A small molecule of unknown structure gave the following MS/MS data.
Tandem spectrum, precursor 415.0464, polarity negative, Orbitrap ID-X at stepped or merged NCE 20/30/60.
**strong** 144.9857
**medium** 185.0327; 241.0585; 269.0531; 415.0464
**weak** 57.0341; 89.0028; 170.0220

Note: [M-H]- assumed; M = 415.0464 + 1.0073 = 416.0537 Da.
Entry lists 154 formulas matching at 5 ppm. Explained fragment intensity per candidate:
C14H14F2N6O3S2 0.0 ppm, 100%
C12H17FN2O11S -0.1 ppm, 100%
C18H13ClF4N2O3 -3.4 ppm, 100%
Both C18H13ClF4N2O3 and C14H14F2N6O3S2 annotate the same product ions, yet the formula is C18H13ClF4N2O3 (-3.4 ppm, RDBE 11).
Here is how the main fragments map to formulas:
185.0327 C8H4F3N2-, loss of C10H8ClFO3
144.9857 C6H3ClFO-, loss of C12H9F3N2O2
Parts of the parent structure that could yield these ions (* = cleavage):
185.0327 *Nc1ccc(C#N)c(C(F)(F)F)c1
144.9857 *Oc1ccc(Cl)c(F)c1
Annotated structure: S-23 (C18H13ClF4N2O3), CC(O)(COc1ccc(Cl)c(F)c1)C(=O)Nc1ccc(C#N)c(C(F)(F)F)c1
Ontology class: Benzenoids > Benzene and substituted derivatives > Trifluoromethylbenzenes
